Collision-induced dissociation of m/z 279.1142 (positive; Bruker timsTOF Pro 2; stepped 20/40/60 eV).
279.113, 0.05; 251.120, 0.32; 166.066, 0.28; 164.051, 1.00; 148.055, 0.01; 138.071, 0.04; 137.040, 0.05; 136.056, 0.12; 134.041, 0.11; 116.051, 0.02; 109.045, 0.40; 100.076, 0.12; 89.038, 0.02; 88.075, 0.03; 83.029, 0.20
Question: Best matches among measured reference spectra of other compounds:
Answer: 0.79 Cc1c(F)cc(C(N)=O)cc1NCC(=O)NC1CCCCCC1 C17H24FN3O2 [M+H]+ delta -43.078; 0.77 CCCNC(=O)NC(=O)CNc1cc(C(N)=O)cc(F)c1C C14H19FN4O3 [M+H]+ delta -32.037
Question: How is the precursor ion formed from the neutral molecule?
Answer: [M+H-CH3OH]+
Question: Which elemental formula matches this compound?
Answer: C15H19FN2O4
Question: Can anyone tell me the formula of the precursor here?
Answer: C14H16FN2O3+
Question: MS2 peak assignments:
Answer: 251.120 C13H16FN2O2+; 164.051 C9H7FNO+; 109.045 C7H6F+
Question: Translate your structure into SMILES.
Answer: C1CN(C(=O)CNc2cc(C(=O)OC)cc(F)c2C)CCO1
